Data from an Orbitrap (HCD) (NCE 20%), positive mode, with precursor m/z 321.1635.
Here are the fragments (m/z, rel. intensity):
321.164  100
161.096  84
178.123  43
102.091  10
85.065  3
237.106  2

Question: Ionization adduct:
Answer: [M+H]+
Question: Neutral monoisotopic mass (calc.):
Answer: 320.1558
Question: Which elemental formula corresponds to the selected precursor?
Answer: C17H25N2O2S+
Question: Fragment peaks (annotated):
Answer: 178.123 C11H16NO+; 161.096 C11H13O+; 102.091 C5H12NO+
Question: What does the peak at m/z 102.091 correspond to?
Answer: C5H12NO+
Question: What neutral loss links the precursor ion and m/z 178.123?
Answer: C6H9NOS
Question: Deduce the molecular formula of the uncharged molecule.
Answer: C17H24N2O2S
Question: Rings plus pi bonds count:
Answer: 7
Question: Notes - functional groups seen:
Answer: amide, benzene ring
Question: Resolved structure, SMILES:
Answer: CC(C)(C)c1ccc(C(=O)NC(=S)NCC2CCCO2)cc1
Question: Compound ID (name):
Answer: 4-tert-butyl-N-{[(tetrahydro-2-furanylmethyl)amino]carbonothioyl}benzamide
